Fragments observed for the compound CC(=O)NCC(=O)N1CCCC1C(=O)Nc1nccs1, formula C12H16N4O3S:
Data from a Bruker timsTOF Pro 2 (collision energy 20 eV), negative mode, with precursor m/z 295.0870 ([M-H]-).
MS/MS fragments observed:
Dominant (over 30%) at m/z 99.0022 [C3H3N2S-]	195.0776 [C9H11N2O3-]	196.0555 [C8H10N3OS-].
Intermediate (5 to 30%) at m/z 153.0672 [C7H9N2O2-]	295.0866 [C12H15N4O3S-].
